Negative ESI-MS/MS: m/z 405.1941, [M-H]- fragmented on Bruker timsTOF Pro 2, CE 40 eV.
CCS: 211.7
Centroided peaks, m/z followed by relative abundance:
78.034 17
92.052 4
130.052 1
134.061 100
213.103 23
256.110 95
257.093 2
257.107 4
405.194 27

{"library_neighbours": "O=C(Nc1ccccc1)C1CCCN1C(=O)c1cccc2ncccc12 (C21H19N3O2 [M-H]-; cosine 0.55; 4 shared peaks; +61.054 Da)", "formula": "C23H26N4O3", "precursor_ion": "C23H25N4O3-", "smiles": "O=C(NCC(CO)Cc1cccnc1)c1ccc2c(=O)n3c(nc2c1)CCCCC3"}
